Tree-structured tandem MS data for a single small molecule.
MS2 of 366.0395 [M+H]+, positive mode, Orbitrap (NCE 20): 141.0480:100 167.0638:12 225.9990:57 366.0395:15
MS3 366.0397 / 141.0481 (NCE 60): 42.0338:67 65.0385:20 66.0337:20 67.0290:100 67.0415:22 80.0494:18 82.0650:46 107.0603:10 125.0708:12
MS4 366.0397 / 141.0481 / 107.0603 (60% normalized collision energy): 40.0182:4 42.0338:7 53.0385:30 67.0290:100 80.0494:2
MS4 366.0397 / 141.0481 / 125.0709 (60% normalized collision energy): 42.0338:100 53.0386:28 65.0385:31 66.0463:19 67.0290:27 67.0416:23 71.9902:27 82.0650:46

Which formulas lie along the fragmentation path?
C15H16N3O2S3+, minus C9H7NO2S2 gives C6H9N2S+, minus H2S gives C6H7N2+
{"formula": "C15H15N3O2S3", "smiles": "Cc1cc(C)nc(SCCS(=O)(=O)c2nc3ccccc3s2)n1"}
